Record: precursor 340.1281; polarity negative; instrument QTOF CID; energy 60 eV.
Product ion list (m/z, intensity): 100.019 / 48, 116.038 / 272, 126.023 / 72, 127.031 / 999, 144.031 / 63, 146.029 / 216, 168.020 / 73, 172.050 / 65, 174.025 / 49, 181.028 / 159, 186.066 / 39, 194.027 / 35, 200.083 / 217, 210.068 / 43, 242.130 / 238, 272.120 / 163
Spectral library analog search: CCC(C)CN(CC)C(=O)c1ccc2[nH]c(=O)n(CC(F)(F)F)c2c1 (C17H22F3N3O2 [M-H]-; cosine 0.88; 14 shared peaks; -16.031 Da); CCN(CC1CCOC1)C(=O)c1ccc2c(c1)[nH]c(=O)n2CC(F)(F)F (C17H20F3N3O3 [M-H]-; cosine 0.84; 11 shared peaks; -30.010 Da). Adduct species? [M-H]-. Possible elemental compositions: C16H18F3N3O2 (+0.8 ppm), C16H21F2N3OS (-5.8 ppm), C11H21F2N5O3S (+6.0 ppm), C12H25Cl2N5O2 (-9.2 ppm); 57 CHNOPSFCl formulas within 10 ppm. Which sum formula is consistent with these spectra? C16H18F3N3O2. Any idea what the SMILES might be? C(C)N(CC1CC1)C(=O)c1ccc2[nH]c(=O)n(CC(F)(F)F)c2c1. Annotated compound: N-(cyclopropylmethyl)-N-ethyl-2-oxo-3-(2,2,2-trifluoroethyl)-2,3-dihydro-1H-1,3-benzodiazole-5-carboxamide.
